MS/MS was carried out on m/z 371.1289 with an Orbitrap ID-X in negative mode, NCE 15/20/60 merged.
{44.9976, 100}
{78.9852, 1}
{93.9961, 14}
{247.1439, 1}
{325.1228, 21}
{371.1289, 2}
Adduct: [M+HCOO]-
Candidate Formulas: C12H23FN2O5S (-1.5 ppm), C15H22N2O4S (+2.1 ppm), C11H21F2N4O3P (-3.8 ppm), C8H17ClF2N10 (+3.9 ppm); 28 CHNOPSFCl formulas within 5 ppm
Formula: C15H22N2O4S
Fragments: 325.1228 C15H21N2O4S-; 93.9961 CH4NO2S-
Neutral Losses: CH2O2 (formic acid from the adduct) to 325.1228
Smiles: COc1ccc(CNC(=O)C2CCN(S(C)(=O)=O)CC2)cc1
